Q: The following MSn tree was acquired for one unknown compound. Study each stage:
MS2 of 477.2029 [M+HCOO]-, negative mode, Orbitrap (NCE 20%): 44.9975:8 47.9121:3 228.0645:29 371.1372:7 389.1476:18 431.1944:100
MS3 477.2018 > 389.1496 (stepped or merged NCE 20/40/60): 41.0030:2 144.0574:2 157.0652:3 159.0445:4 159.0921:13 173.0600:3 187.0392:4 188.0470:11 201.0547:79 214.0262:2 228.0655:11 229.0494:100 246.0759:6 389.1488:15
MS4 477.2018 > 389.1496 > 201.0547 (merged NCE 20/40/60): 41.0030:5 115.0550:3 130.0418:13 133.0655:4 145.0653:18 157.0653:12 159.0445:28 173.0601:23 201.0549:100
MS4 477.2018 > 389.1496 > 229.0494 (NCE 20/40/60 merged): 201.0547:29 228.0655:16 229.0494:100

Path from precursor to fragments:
C27H29N2O6- -(C4H8O2)-> C23H21N2O4- -(C11H12N2O)-> C12H9O3-
C27H29N2O6- -(C4H8O2)-> C23H21N2O4- -(C10H12N2)-> C13H9O4-
{"formula": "C26H28N2O4", "class": "Coumarins and derivatives", "smiles": "Cc1cc(=O)oc2cc(OC(C)C)c(CCC(=O)NCCc3c[nH]c4ccccc34)cc12"}
